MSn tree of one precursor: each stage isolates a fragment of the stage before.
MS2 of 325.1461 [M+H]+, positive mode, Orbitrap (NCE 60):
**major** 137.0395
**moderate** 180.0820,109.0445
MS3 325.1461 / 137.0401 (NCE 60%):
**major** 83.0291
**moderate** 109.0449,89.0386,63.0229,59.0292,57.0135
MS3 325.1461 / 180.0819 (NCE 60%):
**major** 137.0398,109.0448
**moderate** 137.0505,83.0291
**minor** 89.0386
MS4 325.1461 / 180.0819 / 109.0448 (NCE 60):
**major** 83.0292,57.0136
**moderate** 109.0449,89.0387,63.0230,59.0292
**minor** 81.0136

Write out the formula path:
C18H18FN4O+, minus C10H12N4 gives C8H6FO+
C18H18FN4O+, minus C8H7N3 gives C10H11FNO+, minus C3H5NO gives C7H6F+
Formula: C18H17FN4O
Smiles: Cc1cccc(C(=O)NCCn2cc(-c3ccccc3)nn2)c1F
